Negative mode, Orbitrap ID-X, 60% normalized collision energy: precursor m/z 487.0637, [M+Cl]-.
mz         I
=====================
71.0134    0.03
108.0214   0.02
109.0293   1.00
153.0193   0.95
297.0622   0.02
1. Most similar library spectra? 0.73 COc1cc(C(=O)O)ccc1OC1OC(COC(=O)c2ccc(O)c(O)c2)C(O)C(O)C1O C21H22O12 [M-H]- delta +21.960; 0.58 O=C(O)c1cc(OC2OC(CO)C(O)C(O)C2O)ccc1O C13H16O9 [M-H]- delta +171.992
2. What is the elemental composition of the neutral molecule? C20H20O12
3. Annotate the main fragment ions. 153.0193 C7H5O4-; 109.0293 C6H5O2-
4. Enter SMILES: O=C(OCC1OC(OC(=O)c2ccc(O)c(O)c2)C(O)C(O)C1O)c1ccc(O)c(O)c1
